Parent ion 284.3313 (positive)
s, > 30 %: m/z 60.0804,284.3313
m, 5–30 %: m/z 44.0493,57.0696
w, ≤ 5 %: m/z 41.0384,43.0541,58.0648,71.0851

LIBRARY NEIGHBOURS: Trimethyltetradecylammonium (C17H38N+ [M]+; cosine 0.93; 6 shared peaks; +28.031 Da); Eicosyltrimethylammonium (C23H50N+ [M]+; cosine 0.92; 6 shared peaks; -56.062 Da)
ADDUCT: [M]+
FORMULA: C19H42N+
FRAGMENTS: 60.0804 C3H10N+, 57.0696 C4H9+, 44.0493 C2H6N+
NP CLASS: Fatty acids; Fatty acyls; Hydrocarbons
NAME: cetrimonium
SMILES: C(CCCCC)CCCCCCCCCC[N+](C)(C)C
REPORTED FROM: Streptomyces mobaraensis
INSTRUMENT: Orbitrap ID-X
COLLISION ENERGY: merged NCE 20/60
